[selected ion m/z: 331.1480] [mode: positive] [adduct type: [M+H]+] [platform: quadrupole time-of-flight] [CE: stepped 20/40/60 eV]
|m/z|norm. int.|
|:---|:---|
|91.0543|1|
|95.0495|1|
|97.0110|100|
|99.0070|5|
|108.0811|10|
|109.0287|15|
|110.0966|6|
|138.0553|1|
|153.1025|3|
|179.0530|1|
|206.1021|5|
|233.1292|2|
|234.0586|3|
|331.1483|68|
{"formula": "C18H22N2O2S", "smiles": "Cc1ccoc1C(=O)N(Cc1ccsc1)C1CC12CCNCC2"}
